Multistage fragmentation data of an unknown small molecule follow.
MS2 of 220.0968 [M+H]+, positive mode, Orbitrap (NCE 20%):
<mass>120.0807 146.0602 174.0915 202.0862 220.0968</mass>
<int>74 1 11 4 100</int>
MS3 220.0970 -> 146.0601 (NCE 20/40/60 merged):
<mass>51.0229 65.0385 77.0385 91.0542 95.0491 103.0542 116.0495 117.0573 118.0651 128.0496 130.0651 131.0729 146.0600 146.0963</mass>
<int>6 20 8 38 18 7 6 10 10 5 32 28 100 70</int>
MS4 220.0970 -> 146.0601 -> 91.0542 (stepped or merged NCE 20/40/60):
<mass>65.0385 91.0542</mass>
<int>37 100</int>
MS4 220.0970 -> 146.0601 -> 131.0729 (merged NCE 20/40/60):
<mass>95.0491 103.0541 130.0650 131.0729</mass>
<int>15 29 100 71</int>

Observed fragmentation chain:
C12H14NO3+ -(C3H6O2)-> C9H8NO+ -(C2HNO)-> C7H7+
1. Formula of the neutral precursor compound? C12H13NO3
2. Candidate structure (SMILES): Cc1cccc(N2CC(C(=O)O)CC2=O)c1
